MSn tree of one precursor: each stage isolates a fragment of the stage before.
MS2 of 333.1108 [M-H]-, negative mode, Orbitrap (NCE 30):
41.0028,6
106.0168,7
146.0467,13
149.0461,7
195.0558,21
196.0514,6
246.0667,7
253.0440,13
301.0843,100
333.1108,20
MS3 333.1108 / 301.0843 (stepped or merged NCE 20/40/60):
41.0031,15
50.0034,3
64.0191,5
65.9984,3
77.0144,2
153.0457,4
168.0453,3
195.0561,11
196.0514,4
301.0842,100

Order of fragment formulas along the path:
C17H13N6O2-, minus CH4O gives C16H9N6O-
{"formula": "C17H14N6O2", "smiles": "COc1ccc2nnc(CNC(=O)c3ccc4ncccc4c3)n2n1"}
